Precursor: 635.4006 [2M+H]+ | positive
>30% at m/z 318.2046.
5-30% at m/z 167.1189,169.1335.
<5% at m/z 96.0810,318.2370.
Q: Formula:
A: C15H23N7O
Q: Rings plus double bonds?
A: 8
Q: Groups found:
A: amide; tertiary amine; piperidine; pyrimidine
Q: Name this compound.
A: N,N-dimethyl-2-[4-({5-methyl-[1,2,4]triazolo[1,5-a]pyrimidin-7-yl}amino)piperidin-1-yl]acetamide
Q: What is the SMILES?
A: Cc1cc(NC2CCN(CC(=O)N(C)C)CC2)n2ncnc2n1
Q: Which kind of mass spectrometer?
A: Bruker timsTOF Pro 2
Q: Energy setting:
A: 40 eV
Q: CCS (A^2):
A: 238.8
